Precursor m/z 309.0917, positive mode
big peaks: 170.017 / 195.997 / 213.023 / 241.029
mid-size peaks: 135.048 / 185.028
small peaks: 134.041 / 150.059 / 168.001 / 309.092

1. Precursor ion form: [M+H]+
2. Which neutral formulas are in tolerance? C14H14ClFN4O (+1.3 ppm), C12H18F2N2OS2 (+5.1 ppm), C16H17ClO4 (+9.4 ppm); 65 CHNOPSFCl formulas within 10 ppm
3. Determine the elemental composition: C14H14ClFN4O
4. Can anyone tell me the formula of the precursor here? C14H15ClFN4O+
5. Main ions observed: 241.029 C9H7ClFN4O+
6. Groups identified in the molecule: amide, benzene ring, aryl fluoride, aryl chloride
7. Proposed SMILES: c1ccc(Cl)c(F)c1-n1cc(C(=O)NC2(C)CCC2)nn1
8. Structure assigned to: 1-(3-chloro-2-fluorophenyl)-N-(1-methylcyclobutyl)-1H-1,2,3-triazole-4-carboxamide
9. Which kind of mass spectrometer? Bruker timsTOF Pro 2
10. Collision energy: 20 eV
11. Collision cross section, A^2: 250.7
